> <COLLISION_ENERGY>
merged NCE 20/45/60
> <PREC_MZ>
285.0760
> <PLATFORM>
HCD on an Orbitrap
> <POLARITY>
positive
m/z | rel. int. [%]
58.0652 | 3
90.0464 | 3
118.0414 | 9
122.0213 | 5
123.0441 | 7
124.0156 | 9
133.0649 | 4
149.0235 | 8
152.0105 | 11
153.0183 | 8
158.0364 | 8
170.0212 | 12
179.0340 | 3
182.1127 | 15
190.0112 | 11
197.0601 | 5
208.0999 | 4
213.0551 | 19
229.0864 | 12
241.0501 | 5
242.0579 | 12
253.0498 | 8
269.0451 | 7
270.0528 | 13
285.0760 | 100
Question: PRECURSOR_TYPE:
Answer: [M+H]+
Question: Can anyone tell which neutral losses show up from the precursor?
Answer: CH3 (a methyl radical) to 270.0528
Question: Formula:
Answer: C16H12O5
Question: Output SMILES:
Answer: COc1ccc(-c2coc3cc(O)cc(O)c3c2=O)cc1
Question: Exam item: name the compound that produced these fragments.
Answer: biochanin A
